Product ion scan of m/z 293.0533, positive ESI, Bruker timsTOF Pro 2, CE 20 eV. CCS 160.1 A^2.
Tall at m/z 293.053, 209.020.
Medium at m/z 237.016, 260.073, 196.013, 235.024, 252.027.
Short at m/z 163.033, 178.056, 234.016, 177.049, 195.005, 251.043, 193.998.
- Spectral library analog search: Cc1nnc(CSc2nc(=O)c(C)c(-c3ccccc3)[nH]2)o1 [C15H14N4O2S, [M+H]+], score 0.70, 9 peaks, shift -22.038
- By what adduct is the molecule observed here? [M+H]+
- Possible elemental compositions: C12H12N4OS2 (+2.6 ppm), C13H12ClF3O2 (-6.1 ppm), C10H13ClF4O3 (-10.0 ppm); 67 CHNOPSFCl formulas within 10 ppm
- Which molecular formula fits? C12H12N4OS2
- Write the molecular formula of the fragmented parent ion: C12H13N4OS2+
- Fragment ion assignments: 209.020 C9H9N2S2+; 196.013 C8H8N2S2+; 163.033 C8H7N2S+
- Elucidated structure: Cc1nnc(CSc2ncnc3sc(C)c(C)c23)o1
